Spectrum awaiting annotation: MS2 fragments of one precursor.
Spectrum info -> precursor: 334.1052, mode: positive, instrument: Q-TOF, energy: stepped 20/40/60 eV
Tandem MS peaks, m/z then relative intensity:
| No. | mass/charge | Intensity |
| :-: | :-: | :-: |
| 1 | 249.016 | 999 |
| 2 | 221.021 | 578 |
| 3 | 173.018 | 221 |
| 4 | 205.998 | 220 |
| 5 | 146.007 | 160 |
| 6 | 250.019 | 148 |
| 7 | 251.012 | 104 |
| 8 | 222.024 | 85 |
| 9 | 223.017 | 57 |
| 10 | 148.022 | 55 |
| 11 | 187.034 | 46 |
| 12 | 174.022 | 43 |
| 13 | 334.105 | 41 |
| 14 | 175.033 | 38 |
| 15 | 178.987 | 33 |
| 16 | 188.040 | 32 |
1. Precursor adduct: [M+H]+
2. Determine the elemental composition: C16H19N3OS2
3. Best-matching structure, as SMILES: CCN(C(=O)CSc1ncnc2sc3c(c12)CCC3)C1CC1
